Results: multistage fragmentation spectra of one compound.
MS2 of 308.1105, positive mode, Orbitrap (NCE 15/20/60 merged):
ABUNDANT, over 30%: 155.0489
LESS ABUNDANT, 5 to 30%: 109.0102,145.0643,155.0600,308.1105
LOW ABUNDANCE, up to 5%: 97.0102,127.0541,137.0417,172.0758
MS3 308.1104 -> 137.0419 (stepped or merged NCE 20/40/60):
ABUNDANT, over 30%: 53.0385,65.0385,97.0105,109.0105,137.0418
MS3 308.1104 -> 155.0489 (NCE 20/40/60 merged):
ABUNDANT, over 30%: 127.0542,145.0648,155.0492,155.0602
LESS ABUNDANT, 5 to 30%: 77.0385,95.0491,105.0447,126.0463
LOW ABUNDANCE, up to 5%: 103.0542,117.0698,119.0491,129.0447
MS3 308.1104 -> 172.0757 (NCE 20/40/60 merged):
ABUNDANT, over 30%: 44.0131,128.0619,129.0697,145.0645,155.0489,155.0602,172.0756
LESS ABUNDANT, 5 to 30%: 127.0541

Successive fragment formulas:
C19H18NOS+ -(C11H9NO)-> C8H9S+
C19H18NOS+ -(C8H11NS)-> C11H7O+
C19H18NOS+ -(C8H8S)-> C11H10NO+
Adduct	[M+H]+
Formula	C19H17NOS
Smiles	c12ccccc1cccc2C(=O)NCC1(c2cccs2)CC1
